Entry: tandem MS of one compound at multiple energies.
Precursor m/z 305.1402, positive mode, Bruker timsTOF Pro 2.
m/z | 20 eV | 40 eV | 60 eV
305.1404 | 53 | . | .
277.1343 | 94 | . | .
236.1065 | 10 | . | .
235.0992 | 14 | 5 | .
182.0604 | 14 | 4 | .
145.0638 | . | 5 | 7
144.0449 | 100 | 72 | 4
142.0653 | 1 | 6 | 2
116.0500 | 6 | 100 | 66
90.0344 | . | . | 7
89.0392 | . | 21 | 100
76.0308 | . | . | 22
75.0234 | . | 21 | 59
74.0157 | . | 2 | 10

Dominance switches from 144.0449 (C9H6NO+) to 89.0392 (C7H5+) across the collision energy range.
{"adduct": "[M+H]+", "fragments": "236.1065 C16H14NO+, 235.0992 C14H11N4+, 144.0449 C9H6NO+, 116.0500 C8H6N+, 89.0392 C7H5+, 76.0308 C6H4+, 75.0234 C6H3+", "formula": "C18H16N4O", "smiles": "Cc1cccc2c1CCN2C(=O)c1cccc(-n2ccnn2)c1"}
